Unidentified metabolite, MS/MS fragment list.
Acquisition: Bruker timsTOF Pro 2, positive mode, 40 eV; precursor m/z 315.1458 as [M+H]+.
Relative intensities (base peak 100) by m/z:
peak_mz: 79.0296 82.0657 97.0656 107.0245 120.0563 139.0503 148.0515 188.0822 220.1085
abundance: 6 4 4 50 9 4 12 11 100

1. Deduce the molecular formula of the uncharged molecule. C16H18N4O3
2. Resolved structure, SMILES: COC1CC(COc2cccnc2)N(C(=O)c2ccnnc2)C1
3. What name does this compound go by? 4-[(2S,4R)-4-methoxy-2-[(pyridin-3-yloxy)methyl]pyrrolidine-1-carbonyl]pyridazine
